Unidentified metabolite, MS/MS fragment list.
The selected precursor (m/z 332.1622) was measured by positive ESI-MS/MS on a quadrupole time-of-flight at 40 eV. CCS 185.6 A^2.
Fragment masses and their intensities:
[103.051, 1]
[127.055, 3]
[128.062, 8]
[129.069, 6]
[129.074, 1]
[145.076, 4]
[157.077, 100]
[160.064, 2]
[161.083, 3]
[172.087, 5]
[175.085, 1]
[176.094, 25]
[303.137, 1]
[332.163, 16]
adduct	[M+H]+
neutral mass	331.1545
precursor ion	C18H18N7+
fragments	176.094 C8H10N5+; 172.087 C10H10N3+; 157.077 C10H9N2+; 145.076 C9H9N2+
formula	C18H17N7
rdbe	14
groups	aniline nitrogen; benzene ring; pyrazole
smiles	c1cc(-c2ccc(CNc3ccc4nnc(C5CC5)n4n3)cc2)[nH]n1
name	3-cyclopropyl-N-{[4-(1H-pyrazol-5-yl)phenyl]methyl}-[1,2,4]triazolo[4,3-b]pyridazin-6-amine
